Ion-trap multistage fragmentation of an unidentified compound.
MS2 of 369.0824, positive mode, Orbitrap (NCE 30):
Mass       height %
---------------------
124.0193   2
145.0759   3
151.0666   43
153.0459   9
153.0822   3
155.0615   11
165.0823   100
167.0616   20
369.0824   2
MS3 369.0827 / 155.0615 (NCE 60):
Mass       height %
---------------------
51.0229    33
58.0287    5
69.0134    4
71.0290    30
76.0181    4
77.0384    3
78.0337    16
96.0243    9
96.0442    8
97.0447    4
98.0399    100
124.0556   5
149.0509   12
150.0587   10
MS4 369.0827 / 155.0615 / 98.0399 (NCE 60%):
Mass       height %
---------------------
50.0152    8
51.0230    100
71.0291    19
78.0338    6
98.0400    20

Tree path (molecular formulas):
C15H15F2N4O3S+, minus C8H7FN2O2S gives C7H8FN2O+, minus C2H3NO gives C5H5FN+
1. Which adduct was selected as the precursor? [M+H]+
2. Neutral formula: C15H14F2N4O3S
3. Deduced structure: CN1c2ccc(F)cc2N(CCNC(=O)c2ccncc2F)S1(=O)=O
